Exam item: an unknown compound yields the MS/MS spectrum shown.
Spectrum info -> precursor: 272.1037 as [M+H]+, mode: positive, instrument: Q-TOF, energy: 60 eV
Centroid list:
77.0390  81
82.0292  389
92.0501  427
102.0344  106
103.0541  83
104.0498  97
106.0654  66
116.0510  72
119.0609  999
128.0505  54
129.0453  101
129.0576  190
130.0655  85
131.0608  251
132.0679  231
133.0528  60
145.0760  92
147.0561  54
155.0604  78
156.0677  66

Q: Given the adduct [M+H]+, what is the neutral mass? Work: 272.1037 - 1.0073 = 271.0964 Da.
25 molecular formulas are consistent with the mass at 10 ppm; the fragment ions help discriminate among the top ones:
C11H14FN3O4 -1.5 ppm, 87%
C14H13N3O3 +2.7 ppm, 90%
C8H14N7O2P +6.5 ppm, 85%
Equal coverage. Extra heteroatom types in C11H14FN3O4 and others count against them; C14H13N3O3 stands (+2.7 ppm, RDBE 10).
Assigned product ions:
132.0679 C8H8N2+, loss of C6H6NO3
131.0608 C8H7N2+, loss of C6H7NO3
129.0453 C8H5N2+, loss of C6H9NO3
119.0609 C7H7N2+, loss of C7H7NO3
104.0498 C7H6N+, loss of C7H8N2O3
102.0344 C7H4N+, loss of C7H10N2O3
92.0501 C6H6N+, loss of C8H8N2O3
82.0292 C4H4NO+, loss of C10H10N2O2
77.0390 C6H5+, loss of C8H9N3O3; phenyl
Proposed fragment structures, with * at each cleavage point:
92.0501 *Nc1ccccc1*
77.0390 *c1ccccc1*
Verdict: Cc1noc(C)c1C(=O)N1CC(=O)Nc2ccccc21 (formula C14H13N3O3).
